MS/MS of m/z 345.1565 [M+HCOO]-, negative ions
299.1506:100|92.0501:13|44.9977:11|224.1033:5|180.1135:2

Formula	C16H20N4O2
Fragments	299.1506 C16H19N4O2-, 92.0501 C6H6N-
Smiles	O=C(Nc1ccccc1)Nc1cnn(CC2CCOCC2)c1
Instrument	Orbitrap ID-X
Collision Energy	NCE 15
